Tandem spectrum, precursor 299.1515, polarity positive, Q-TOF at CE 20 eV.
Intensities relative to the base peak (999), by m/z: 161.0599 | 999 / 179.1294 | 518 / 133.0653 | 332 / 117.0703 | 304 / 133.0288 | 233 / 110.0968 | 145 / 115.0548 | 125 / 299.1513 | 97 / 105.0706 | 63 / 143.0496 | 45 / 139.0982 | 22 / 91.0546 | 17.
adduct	[M+H]+
neutral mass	298.1430
formula	C16H18N4O2
smiles	c1cccc(C(=O)N2CCC(n3cncn3)C2)c1OC1CC1
